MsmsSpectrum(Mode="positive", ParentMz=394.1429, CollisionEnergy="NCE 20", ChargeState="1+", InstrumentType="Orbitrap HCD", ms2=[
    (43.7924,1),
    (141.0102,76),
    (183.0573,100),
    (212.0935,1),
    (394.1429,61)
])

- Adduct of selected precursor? [M+H]+
- Formula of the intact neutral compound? C21H20ClN5O
- Proposed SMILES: CC(C)Oc1cc(Cl)ccc1CNc1cc(-c2ccccc2)nc2ncnn12
